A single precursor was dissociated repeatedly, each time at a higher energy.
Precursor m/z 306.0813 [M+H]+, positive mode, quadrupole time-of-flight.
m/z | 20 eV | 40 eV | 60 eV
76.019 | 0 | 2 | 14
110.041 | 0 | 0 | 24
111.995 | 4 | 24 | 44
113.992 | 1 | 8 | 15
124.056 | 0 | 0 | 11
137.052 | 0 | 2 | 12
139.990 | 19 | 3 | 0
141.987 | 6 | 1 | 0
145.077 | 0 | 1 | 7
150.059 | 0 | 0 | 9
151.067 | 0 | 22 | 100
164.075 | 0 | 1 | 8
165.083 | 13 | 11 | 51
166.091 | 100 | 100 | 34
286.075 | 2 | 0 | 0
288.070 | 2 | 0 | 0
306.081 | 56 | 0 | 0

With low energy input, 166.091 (C9H11FN2+) is the prominent product ion; with high energy input, 151.067 (C8H8FN2+) is.
Fragments	166.091 C9H11FN2+, 165.083 C9H10FN2+, 151.067 C8H8FN2+, 139.990 C6H3ClNO+, 137.052 C7H6FN2+, 124.056 C7H7FN+, 111.995 C5H3ClN+, 110.041 C6H5FN+
Formula	C15H13ClFN3O
Name	1-(5-chloropyridine-2-carbonyl)-6-fluoro-4-methyl-1,2,3,4-tetrahydroquinoxaline
Smiles	CN1CCN(C(=O)c2ccc(Cl)cn2)c2ccc(F)cc21
